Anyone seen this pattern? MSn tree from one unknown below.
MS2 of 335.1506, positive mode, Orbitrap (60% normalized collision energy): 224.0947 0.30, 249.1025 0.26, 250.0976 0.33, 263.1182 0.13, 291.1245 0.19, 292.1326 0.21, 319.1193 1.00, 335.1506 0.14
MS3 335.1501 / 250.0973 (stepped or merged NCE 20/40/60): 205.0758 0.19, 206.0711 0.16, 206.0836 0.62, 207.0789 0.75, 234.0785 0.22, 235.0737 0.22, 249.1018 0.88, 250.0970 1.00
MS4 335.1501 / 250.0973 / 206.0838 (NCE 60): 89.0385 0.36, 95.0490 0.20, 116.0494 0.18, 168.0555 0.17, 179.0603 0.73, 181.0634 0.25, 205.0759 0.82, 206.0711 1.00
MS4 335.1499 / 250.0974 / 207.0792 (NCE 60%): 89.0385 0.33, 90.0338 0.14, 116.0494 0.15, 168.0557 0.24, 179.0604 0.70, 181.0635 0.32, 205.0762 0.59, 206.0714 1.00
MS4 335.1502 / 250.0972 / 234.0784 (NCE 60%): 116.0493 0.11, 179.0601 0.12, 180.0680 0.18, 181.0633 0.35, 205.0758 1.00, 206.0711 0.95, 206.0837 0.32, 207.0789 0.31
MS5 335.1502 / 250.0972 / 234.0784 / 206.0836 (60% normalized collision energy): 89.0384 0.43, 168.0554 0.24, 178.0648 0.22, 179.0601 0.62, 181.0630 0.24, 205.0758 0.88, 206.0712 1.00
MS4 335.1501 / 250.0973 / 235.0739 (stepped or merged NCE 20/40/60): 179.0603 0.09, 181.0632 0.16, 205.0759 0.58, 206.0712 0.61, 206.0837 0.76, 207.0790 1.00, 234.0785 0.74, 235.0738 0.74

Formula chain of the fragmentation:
C19H19N4O2+, minus C4H7NO gives C15H12N3O+, minus CH2NO gives C14H10N2+
C19H19N4O2+, minus C4H7NO gives C15H12N3O+, minus C2H3O gives C13H9N3+
C19H19N4O2+, minus C4H7NO gives C15H12N3O+, minus H2N gives C15H10N2O+, minus CO gives C14H10N2+
C19H19N4O2+, minus C4H7NO gives C15H12N3O+, minus CH3 gives C14H9N3O+
1. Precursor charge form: [M+H]+
2. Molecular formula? C19H18N4O2
3. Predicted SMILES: [nH]1c(-c2ccc(OC)cc2)nc2ccc(C3=NNC(=O)CC3C)cc12
4. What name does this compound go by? pimobendan
